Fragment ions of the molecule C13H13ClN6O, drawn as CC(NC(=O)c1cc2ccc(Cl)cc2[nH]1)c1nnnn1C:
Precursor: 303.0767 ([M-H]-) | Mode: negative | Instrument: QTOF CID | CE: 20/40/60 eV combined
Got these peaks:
114.035	78
150.012	476
175.007	86
219.033	546
245.037	67
260.060	154
303.077	999
